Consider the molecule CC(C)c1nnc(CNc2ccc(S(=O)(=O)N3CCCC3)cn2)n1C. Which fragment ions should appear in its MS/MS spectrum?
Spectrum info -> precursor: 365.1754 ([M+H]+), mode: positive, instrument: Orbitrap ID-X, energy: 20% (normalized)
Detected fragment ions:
mz,intensity,formula
126.1025,74,C6H12N3+
138.1024,327,C7H12N3+
230.1399,65,C12H16N5+
246.1349,71,
294.1021,28,C12H16N5O2S+
365.1744,999,C16H25N6O2S+
